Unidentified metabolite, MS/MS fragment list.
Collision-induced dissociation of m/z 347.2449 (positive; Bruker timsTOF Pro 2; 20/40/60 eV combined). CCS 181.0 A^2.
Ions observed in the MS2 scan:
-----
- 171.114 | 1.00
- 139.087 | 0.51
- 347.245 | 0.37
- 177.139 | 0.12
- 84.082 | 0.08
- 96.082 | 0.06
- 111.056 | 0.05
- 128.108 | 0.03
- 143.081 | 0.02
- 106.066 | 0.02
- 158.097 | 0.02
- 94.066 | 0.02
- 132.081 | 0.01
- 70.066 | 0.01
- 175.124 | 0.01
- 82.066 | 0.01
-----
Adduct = [M+H]+
Fragments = 177.139 C11H17N2+, 171.114 C8H15N2O2+, 139.087 C7H11N2O+, 96.082 C6H10N+, 84.082 C5H10N+
Formula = C19H30N4O2
Smiles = N1(C(=O)NC2CCN(CCOC)C2)CCCC(Nc2ccccc2)C1
